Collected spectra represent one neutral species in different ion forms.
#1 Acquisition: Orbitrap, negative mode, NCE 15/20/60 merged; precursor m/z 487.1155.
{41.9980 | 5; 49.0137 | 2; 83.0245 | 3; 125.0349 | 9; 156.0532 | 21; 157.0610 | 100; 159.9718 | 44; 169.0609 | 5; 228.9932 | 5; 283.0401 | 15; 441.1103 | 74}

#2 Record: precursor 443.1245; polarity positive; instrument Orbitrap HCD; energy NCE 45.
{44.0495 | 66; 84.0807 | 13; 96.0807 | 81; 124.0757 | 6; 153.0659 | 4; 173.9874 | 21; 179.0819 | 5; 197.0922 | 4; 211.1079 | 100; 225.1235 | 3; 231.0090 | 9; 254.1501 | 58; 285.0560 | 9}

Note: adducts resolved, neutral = 442.1173 from 487.1155 as [M+HCOO]-; 442.1172 from 443.1245 as [M+H]+.
Which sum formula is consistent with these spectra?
C19H24Cl2N4O4
Fragment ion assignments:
from the [M+H]+ precursor, 254.1501 C12H20N3O3+, 211.1079 C10H15N2O3+, 173.9874 C7H6Cl2N+, 96.0807 C6H10N+, 44.0495 C2H6N+
Predicted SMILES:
C1(=O)CN(C2CCN(CC(=O)Nc3ccc(Cl)c(Cl)c3)CC2)C(=O)N1CCOC
